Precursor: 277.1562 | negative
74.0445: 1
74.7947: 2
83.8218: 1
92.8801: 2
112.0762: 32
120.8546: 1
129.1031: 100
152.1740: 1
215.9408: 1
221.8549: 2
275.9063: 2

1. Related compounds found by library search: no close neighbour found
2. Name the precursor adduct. [M-H]-
3. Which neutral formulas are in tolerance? C8H22N8OS (-0.9 ppm), C15H22N2O3 (+1.6 ppm), C13H24F2N2S (+2.3 ppm), C10H23ClN6O (+4.6 ppm); 12 CHNOPSFCl formulas within 10 ppm
4. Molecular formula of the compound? C15H22N2O3
5. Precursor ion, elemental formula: C15H21N2O3-
6. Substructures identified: carboxylic acid; amide; primary amine; benzene ring
7. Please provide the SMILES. CCC(N)(CC)C(=O)NC(CC(=O)O)c1ccccc1
8. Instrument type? Bruker timsTOF Pro 2
9. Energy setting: 60 eV
10. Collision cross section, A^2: 253.0
